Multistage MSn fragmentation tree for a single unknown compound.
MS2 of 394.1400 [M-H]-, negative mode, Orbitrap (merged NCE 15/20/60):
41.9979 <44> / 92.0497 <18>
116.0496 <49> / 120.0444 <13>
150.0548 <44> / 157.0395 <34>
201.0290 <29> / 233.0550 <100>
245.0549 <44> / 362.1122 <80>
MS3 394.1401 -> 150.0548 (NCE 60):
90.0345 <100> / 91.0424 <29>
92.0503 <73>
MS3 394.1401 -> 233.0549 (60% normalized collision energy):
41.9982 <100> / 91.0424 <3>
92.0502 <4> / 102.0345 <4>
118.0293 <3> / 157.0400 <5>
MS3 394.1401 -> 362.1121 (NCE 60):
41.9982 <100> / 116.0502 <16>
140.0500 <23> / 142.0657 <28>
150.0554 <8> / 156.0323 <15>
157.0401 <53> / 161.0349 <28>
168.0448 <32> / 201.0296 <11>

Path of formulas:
C21H20N3O5- -(CH4O)-> C20H16N3O4-
Which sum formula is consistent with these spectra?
C21H21N3O5
Propose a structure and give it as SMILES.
COC(=O)c1ccccc1NC(=O)NC(Cc1c[nH]c2ccccc12)C(=O)OC
